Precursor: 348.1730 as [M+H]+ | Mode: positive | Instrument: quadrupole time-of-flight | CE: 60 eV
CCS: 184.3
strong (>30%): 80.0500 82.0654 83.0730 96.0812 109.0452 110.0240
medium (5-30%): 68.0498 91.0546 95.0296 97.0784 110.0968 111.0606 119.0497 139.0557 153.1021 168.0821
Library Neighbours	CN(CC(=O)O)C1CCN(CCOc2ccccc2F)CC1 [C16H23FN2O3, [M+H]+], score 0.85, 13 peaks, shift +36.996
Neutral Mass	347.1645
Candidate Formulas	C13H25F4N3OS (+0.8 ppm), C18H22FN3O3 (+3.5 ppm), C15H26ClF4NO (+5.2 ppm), C13H28F3N3S2 (-5.6 ppm), C13H20F3N7O (-7.0 ppm); 51 CHNOPSFCl formulas within 10 ppm
Formula	C18H22FN3O3
Smiles	Cc1cc(C(=O)NC2CCN(CCOc3ccc(F)cc3)CC2)no1
